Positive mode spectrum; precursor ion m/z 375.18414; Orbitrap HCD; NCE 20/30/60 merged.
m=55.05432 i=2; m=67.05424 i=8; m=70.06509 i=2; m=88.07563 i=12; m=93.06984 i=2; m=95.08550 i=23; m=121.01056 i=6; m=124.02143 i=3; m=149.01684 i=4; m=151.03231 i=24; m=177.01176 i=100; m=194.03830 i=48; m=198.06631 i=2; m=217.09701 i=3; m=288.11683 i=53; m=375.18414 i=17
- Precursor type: [M+H]+
- What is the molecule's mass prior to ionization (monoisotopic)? 374.1776
- What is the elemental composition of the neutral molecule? C19H26N4O2S
- Fragment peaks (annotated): 288.11683 C15H18N3OS+, 194.03830 C8H8N3OS+, 177.01176 C8H5N2OS+
- Determine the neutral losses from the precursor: C4H9NO (morpholine) to 288.11683
- Translate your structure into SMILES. CC(NC(=O)c1ccc(-c2ccn[nH]2)s1)C1(N2CCOCC2)CCCC1
